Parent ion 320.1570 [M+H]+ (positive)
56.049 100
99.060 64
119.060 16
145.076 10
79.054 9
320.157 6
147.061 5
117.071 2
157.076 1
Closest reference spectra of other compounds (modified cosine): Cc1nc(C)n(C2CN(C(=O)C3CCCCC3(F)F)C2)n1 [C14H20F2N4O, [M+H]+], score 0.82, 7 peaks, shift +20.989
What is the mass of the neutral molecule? 319.1496
Which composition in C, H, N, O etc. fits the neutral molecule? C17H19F2N3O
Predicted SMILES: O=C(C1CCC(F)(F)CC1)N1CC(n2cnc3ccccc32)C1
Which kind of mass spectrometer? Orbitrap ID-X
CE: NCE 45
